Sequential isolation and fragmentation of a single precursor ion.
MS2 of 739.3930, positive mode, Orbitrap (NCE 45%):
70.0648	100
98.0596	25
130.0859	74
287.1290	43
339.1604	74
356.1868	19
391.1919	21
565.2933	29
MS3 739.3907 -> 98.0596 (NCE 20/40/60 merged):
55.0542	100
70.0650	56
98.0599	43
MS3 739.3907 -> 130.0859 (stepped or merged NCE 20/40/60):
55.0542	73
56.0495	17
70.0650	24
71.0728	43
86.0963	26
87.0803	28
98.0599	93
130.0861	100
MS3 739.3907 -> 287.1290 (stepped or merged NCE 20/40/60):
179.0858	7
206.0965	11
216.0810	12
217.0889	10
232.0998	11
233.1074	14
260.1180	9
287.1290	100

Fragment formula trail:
C40H51N8O6+ -(C35H43N7O5)-> C5H8NO+
C40H51N8O6+ -(C34H39N7O4)-> C6H12NO2+
C40H51N8O6+ -(C22H36N4O6)-> C18H15N4+
Adduct: [M+H]+
Formula: C40H50N8O6
Smiles: COC(=O)NC(C(=O)N1CCCC1c1ncc(-c2ccc(-c3ccc(-c4cnc(C5CCCN5C(=O)C(NC(=O)OC)C(C)C)[nH]4)cc3)cc2)[nH]1)C(C)C
Name: Daclatasvir
